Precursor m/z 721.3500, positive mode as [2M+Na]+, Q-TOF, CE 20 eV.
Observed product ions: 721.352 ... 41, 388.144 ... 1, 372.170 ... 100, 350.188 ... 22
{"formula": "C18H24FN3O3", "precursor_ion": "C36H48F2N6NaO6+", "rdbe": "8"}
